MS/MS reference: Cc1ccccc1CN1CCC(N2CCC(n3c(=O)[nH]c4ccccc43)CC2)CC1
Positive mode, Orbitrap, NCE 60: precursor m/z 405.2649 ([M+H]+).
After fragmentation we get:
peakList = [(188.143, 5), (105.070, 100)]
